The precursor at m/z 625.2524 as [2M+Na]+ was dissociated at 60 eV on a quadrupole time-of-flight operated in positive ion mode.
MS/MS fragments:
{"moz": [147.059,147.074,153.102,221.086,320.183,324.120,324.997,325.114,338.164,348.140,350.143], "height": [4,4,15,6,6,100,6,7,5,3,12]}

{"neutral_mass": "301.1314", "formula": "C17H19NO4", "rdbe": "9"}
